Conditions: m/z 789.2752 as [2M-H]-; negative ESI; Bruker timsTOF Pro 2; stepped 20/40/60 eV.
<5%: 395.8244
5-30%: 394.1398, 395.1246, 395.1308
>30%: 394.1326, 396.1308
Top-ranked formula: C22H22ClN3O2. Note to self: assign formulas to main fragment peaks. 394.1326 C22H21ClN3O2-.
